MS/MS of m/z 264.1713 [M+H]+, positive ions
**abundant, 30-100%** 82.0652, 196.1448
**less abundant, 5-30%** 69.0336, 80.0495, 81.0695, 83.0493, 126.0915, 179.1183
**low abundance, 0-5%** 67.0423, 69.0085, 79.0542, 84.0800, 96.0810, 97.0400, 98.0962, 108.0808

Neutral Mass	263.1634
Formula	C14H21N3O2
Smiles	CCc1noc(CC2CCN(C(=O)C3CC3)CC2)n1
Instrument	Bruker timsTOF Pro 2
Collision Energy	40 eV
Ccs	162.9
